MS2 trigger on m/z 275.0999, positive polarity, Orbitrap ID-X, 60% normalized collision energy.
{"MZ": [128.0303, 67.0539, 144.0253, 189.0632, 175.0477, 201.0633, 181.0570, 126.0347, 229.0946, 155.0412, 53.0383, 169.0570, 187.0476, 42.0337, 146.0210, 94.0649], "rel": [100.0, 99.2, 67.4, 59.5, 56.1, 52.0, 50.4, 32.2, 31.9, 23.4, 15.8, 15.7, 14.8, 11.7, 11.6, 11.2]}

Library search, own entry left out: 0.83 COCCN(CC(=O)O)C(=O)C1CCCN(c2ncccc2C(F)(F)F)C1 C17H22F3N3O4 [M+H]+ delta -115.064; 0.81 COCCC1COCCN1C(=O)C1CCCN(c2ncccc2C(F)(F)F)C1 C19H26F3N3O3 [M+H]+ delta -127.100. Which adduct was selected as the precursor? [M+H]+. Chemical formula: C12H13F3N2O2. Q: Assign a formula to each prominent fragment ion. 189.0632 C8H8F3N2+, 128.0303 C6H4F2N+, 67.0539 C5H7+. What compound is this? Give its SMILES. O=C(O)C1CCCN(c2ncccc2C(F)(F)F)C1.
